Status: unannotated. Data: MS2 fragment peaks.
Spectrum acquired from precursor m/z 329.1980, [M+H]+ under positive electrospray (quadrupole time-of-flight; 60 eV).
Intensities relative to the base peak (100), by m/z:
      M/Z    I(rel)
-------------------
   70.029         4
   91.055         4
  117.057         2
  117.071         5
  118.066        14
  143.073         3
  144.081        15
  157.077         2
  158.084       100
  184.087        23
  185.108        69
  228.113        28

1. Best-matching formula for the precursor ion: C18H25N4O2+
2. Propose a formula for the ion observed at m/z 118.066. C8H8N+
3. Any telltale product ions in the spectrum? 91.055 = benzyl/tropylium
4. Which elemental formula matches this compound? C18H24N4O2
5. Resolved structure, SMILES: Cc1nccn1-c1ccc(C(C)NC(=O)N2CCCC2CO)cc1
